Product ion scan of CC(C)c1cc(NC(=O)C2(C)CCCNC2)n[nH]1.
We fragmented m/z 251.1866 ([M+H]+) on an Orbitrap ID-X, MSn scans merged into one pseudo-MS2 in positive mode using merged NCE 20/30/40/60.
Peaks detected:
Tall [over 30%]	84.055 [C3H6N3+] / 98.096 [C6H12N+] / 126.102 [C6H12N3+] / 251.187 [C13H23N4O+]
Medium [5 to 30%]	56.049 [C3H6N+] / 69.070 [C5H9+] / 70.065 [C4H8N+] / 96.055 / 110.071 [C5H8N3+] / 126.092 [C7H12NO+] / 138.102 [C7H12N3+]
Short [up to 5%]	233.176 [C13H21N4+]
